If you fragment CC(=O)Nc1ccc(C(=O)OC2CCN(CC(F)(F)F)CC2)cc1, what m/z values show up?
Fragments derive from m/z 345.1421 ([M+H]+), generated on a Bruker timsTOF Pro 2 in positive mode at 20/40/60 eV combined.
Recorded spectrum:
+++ above 30% of base peak: m/z 345.143 [C16H20F3N2O3+], 112.037 [C3H5F3N+]
++ 5-30%: m/z 92.031 [C3H4F2N+], 166.085 [C7H11F3N+], 180.066 [C9H10NO3+], 162.056 [C9H8NO2+], 120.045 [C7H6NO+]
+ below 5%: m/z 94.065 [C6H8N+]
